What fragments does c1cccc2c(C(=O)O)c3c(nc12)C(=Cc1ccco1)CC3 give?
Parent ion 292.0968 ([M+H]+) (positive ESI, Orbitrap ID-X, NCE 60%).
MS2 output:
53.0385 ... 7 = C4H5+
81.0333 ... 38
167.0730 ... 58 = C12H9N+
180.0809 ... 6 = C13H10N+
204.0810 ... 16 = C15H10N+
205.0888 ... 5 = C15H11N+
211.0630 ... 100 = C13H9NO2+
216.0811 ... 6 = C16H10N+
217.0890 ... 31 = C16H11N+
218.0967 ... 45 = C16H12N+
219.1046 ... 5 = C16H13N+
220.1123 ... 5 = C16H14N+
228.0813 ... 8 = C17H10N+
246.0916 ... 18 = C17H12NO+
248.0709 ... 9 = C16H10NO2+
262.0866 ... 30 = C17H12NO2+
263.0944 ... 20 = C17H13NO2+
264.1023 ... 17 = C17H14NO2+
274.0867 ... 6 = C18H12NO2+
292.0974 ... 11 = C18H14NO3+
